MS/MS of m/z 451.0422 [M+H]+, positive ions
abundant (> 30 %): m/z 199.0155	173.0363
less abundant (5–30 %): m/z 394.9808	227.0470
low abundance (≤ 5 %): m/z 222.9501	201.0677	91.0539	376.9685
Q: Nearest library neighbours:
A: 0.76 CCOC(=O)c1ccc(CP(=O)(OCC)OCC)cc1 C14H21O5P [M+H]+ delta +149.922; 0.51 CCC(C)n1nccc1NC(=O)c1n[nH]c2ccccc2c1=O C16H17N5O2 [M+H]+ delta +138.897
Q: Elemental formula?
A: C19H20BrN2O4P
Q: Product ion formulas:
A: 394.9808 C15H13BrN2O4P+; 227.0470 C10H12O4P+; 222.9501 C8H4BrN2O+
Q: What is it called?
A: Ibrolipim
Q: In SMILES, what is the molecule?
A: O=P(Cc1ccc(C(=O)Nc2ccc(Br)cc2C#N)cc1)(OCC)OCC
Q: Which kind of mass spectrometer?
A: Orbitrap ID-X
Q: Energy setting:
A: NCE 30%
